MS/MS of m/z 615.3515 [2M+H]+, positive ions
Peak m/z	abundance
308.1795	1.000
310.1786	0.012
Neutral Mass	307.1718
Formula	C16H25N3OS
Fragments	308.1795 C16H26N3OS+
Instrument	Bruker timsTOF Pro 2
Collision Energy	20 eV
Ccs	250.0
